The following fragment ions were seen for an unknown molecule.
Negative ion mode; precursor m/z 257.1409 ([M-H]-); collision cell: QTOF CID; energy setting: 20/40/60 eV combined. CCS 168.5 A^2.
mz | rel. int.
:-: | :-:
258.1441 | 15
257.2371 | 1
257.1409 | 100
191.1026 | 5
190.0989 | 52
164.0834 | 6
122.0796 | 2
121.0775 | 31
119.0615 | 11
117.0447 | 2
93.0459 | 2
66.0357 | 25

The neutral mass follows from [M-H]- as 257.1409 + 1.0073 = 258.1482 Da.
Candidates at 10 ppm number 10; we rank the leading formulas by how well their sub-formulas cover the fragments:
C14H18N4O +0.4 ppm, 68%
C11H19FN4O2 -4.0 ppm, 50%
C12H23N2O2P -6.0 ppm, 46%
Taking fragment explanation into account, C14H18N4O ranks highest (+0.4 ppm; RDBE 8).
Key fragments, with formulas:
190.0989 C10H12N3O-, loss of C4H5N
164.0834 C8H10N3O-, loss of C6H7N
121.0775 C7H9N2-, loss of C7H8N2O
119.0615 C7H7N2-, loss of C7H10N2O
66.0357 C4H4N-, loss of C10H13N3O
So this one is N-[2-(1H-pyrrol-1-yl)ethyl]-4,5,6,7-tetrahydro-2H-indazole-3-carboxamide, C14H18N4O, with SMILES O=C(NCCn1cccc1)c1[nH]nc2c1CCCC2.
